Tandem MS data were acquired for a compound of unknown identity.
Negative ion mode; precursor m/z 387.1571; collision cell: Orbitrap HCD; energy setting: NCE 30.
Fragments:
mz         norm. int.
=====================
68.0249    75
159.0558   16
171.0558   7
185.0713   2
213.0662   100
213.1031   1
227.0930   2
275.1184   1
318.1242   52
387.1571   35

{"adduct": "[M-H]-", "formula": "C21H20N6O2", "groups": "amide, benzene ring, pyrimidine", "smiles": "O=C(CCCc1nc(=O)c2ccccc2[nH]1)Nc1ccc(Cn2cncn2)cc1"}
